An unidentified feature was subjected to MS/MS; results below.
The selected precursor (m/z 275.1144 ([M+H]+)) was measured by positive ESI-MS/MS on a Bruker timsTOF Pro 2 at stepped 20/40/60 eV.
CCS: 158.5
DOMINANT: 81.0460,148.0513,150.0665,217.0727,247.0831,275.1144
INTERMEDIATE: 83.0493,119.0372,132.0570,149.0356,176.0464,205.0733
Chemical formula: C13H14N4O3
Structural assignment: O=C(c1cc(Cn2cccn2)on1)N1CCC12COC2
